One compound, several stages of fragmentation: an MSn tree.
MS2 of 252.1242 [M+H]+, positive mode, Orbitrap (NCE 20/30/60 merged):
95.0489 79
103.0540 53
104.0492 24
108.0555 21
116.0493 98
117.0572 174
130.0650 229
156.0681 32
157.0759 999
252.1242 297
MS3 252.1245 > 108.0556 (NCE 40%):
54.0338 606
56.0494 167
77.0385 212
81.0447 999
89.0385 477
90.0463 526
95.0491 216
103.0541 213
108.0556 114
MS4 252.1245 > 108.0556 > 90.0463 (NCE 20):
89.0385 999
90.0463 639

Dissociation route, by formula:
C14H14N5+ -(C9H8N2)-> C5H6N3+
1. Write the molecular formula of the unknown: C14H13N5
2. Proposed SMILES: c1ccc(-n2ccc(CNc3cnccn3)n2)cc1
3. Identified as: N-[(1-phenyl-1H-pyrazol-3-yl)methyl]pyrazin-2-amine
